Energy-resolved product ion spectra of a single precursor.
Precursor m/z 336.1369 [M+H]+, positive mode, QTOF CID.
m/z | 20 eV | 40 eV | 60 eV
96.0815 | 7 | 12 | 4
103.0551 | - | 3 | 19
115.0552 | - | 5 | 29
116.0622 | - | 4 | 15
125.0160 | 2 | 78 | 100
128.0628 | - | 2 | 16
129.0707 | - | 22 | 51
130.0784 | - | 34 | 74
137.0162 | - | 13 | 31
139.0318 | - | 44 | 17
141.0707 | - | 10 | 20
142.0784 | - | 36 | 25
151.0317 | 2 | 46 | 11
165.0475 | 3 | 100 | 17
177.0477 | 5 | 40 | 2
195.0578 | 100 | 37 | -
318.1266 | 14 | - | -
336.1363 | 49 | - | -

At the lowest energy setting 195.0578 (C11H12ClO+) is the base peak; at the highest, 125.0160 (C7H6Cl+) is.
1. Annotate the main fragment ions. 318.1266 C18H21ClNO2+; 195.0578 C11H12ClO+; 177.0477 C11H10Cl+; 165.0475 C10H10Cl+; 151.0317 C9H8Cl+; 142.0784 C11H10+; 141.0707 C11H9+; 139.0318 C8H8Cl+
2. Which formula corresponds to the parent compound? C18H22ClNO3
3. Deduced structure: C1CC12CN(C(=O)C1(c3cccc(Cl)c3)CCOCC1)CC2O
4. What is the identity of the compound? 5-[4-(3-chlorophenyl)oxane-4-carbonyl]-5-azaspiro[2.4]heptan-7-ol
